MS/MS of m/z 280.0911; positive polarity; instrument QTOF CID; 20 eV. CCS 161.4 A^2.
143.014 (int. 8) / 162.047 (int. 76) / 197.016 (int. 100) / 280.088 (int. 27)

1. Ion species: [M+H-NH3]+
2. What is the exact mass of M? 296.1092
3. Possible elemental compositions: C13H23ClFO2P (-1.5 ppm), C14H23Cl2FO (-2.1 ppm), C8H17F5N4S (+3.3 ppm), C15H18ClFN2O (+4.1 ppm); 32 CHNOPSFCl formulas within 10 ppm
4. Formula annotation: C15H18ClFN2O
5. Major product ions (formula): 197.016 C10H7ClFO+
6. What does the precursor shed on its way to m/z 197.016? C5H9N
7. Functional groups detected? amide; primary amine; benzene ring; piperidine; aryl fluoride; aryl chloride
8. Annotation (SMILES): NC1CCCN(C(=O)C2CC2c2c(F)cccc2Cl)C1
